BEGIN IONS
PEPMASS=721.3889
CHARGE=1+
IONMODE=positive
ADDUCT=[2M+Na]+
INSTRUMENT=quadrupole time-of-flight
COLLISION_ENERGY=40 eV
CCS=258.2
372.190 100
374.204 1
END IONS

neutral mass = 349.2002
formula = C18H27N3O4
fragments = 372.190 C18H27N3NaO4+
